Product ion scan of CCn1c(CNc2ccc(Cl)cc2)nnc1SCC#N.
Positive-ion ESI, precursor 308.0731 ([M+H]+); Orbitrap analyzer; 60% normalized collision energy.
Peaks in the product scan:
abundant (>30%):
140.026,129.035,114.012,101.004
less abundant (5-30%):
98.006,141.023,169.054,128.027,105.057,83.990,181.054
low abundance (<5%):
108.044,102.012,86.006,44.979,113.016,57.987,148.074,99.001
